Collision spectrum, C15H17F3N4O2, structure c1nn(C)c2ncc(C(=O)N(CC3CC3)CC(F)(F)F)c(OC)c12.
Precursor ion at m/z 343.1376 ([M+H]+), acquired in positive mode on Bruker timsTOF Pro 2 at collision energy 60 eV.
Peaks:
strong (>30%): 132.0559 [C7H6N3+] 134.0714 [C7H8N3+] 162.0665 [C8H8N3O+]
medium (5-30%): 120.0551 [C6H6N3+] 149.0585 176.0456 [C8H6N3O2+] 237.0588 [C10H7F2N4O+]
